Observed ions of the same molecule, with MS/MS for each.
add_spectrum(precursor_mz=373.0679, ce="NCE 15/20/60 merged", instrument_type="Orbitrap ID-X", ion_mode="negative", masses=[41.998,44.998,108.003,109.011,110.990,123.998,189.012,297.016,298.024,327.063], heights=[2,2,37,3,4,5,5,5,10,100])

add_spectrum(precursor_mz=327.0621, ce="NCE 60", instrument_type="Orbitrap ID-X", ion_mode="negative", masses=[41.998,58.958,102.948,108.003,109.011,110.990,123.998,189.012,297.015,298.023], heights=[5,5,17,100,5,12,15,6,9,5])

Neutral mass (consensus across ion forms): 328.0697 from 373.0679 as [M+HCOO]-; 328.0694 from 327.0621 as [M-H]-
formula: C17H16N2OS2
fragments: from the [M+HCOO]- precursor, 327.063 C17H15N2OS2-, 298.024 C15H10N2OS2-, 297.016 C15H9N2OS2-, 189.012 C9H5N2OS-, 108.003 C6H4S-
smiles: CCSc1cccc(C(=O)Nc2ccc3nc(C)sc3c2)c1
